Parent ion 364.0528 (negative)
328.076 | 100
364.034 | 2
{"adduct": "[M+Cl]-", "candidate_formulas": "C16H15N3O3S (0.0 ppm), C16H12F5NO (-1.5 ppm), C14H17FNO5P (+1.7 ppm); 35 CHNOPSFCl formulas within 5 ppm", "formula": "C16H15N3O3S", "smiles": "CCOC(=O)c1cnn2ccc(NC(=O)c3cc(C)cs3)cc12", "instrument": "Orbitrap ID-X", "collision_energy": "NCE 15%"}
